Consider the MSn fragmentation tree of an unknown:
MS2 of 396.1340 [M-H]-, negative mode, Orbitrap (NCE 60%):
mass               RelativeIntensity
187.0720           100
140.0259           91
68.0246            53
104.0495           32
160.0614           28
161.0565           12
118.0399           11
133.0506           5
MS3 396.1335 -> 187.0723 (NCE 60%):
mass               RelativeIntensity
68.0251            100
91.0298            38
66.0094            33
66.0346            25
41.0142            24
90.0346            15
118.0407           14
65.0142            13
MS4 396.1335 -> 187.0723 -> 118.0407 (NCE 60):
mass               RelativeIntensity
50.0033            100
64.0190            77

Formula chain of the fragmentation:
C19H19ClN7O- -(C11H12ClNO)-> C8H7N6- -(C2H3N3)-> C6H4N3-
Question: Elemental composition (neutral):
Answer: C19H20ClN7O
Question: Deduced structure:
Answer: C(=O)(Nc1ccc(C)cc1Cl)C1CCCN(c2ccc(-n3cncn3)nn2)C1
